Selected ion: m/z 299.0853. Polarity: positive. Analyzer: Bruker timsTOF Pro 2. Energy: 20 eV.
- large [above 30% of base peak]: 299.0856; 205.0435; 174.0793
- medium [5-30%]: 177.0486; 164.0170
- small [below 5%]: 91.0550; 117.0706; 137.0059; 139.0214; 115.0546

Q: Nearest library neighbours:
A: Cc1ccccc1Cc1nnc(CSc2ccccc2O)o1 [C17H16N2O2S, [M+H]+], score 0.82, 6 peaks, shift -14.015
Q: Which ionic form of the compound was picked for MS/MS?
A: [M+H]+
Q: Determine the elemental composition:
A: C16H14N2O2S
Q: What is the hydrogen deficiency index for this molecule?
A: 11
Q: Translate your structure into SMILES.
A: Oc1ccccc1SCc1nnc(Cc2ccccc2)o1
